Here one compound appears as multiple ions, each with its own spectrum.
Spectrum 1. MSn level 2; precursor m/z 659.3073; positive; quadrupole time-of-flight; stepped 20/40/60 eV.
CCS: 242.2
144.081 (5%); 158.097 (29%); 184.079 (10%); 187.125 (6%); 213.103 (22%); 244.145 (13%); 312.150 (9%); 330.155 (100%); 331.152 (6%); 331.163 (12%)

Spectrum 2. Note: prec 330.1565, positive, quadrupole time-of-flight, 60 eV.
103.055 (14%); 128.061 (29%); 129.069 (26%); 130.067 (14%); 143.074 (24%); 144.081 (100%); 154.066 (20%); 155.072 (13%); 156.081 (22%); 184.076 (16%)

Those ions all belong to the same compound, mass 329.1500 from 659.3073 as [2M+H]+, 329.1492 from 330.1565 as [M+H]+.
Which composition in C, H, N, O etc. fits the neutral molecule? C16H19N5O3
Determine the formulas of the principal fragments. from the [2M+H]+ precursor, 330.155 C16H20N5O3+, 187.125 C12H15N2+, 144.081 C10H10N+
Deduced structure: N1(C(=O)NCC)CCc2c(cccc2-n2nnc(C(=O)O)c2C)C1
Identify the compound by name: 1-[2-(ethylcarbamoyl)-1,2,3,4-tetrahydroisoquinolin-5-yl]-5-methyl-1H-1,2,3-triazole-4-carboxylic acid
